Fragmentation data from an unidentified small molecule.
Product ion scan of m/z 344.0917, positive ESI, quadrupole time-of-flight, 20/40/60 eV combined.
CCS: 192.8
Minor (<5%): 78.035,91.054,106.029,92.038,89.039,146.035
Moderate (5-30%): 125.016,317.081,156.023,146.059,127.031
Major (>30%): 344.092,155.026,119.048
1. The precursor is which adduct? [M+H]+
2. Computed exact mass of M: 343.0836
3. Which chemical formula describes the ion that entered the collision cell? C16H15ClN5O2+
4. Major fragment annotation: 156.023 C7H7ClNO+; 155.026 C8H8ClO+; 146.059 C9H8NO+; 127.031 C7H8Cl+; 125.016 C7H6Cl+; 119.048 C8H7O+; 91.054 C7H7+; 78.035 C5H4N+
5. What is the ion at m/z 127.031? C7H8Cl+
6. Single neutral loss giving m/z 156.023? C9H8N4O
7. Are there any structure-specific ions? 125.016 = chlorobenzyl, 91.054 = benzyl/tropylium
8. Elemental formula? C16H14ClN5O2
9. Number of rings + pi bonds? 12
10. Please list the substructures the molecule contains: amide; methoxy; benzene ring; pyridine; aryl chloride
11. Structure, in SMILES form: COc1ccc(Cl)cc1CNC(=O)c1ccnc(-n2cncn2)c1
